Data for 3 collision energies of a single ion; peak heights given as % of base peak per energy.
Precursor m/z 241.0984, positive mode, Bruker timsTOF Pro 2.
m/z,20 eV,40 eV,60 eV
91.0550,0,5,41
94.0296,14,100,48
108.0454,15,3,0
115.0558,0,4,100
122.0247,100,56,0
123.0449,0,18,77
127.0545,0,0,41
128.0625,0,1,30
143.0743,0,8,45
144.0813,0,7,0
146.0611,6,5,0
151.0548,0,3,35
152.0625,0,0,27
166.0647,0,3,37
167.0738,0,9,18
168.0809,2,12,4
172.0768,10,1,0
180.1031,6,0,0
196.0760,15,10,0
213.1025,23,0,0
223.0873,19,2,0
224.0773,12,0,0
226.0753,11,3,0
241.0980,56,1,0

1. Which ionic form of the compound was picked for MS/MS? [M+H-H2O]+
2. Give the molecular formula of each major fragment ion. 226.0753 C13H10N2O2+; 223.0873 C14H11N2O+; 213.1025 C13H13N2O+; 122.0247 C6H4NO2+; 94.0296 C5H4NO+; 91.0550 C7H7+
3. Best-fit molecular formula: C14H14N2O3
4. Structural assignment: Cc1ccc(CO)cc1NC(=O)c1cc[nH]c(=O)c1
